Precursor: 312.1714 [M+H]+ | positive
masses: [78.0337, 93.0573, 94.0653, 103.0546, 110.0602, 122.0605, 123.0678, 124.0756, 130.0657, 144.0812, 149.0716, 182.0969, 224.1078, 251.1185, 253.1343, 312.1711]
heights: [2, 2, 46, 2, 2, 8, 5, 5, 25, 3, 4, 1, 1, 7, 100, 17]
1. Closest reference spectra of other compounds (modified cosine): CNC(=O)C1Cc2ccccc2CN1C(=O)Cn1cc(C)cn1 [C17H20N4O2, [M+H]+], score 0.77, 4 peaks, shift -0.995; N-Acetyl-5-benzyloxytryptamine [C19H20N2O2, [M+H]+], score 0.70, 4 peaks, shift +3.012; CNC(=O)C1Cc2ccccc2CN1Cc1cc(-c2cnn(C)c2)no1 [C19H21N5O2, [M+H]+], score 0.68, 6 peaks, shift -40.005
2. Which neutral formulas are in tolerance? C18H21N3O2 (+2.4 ppm), C13H27FNO4P (-6.6 ppm), C15H25N3O2S (-8.4 ppm); 24 CHNOPSFCl formulas within 10 ppm
3. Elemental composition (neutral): C18H21N3O2
4. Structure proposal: CNC(=O)C1Cc2ccccc2CN1Cc1ccn(C)c(=O)c1
5. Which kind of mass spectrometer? Bruker timsTOF Pro 2
6. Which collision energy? stepped 20/40/60 eV
7. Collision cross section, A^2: 174.6
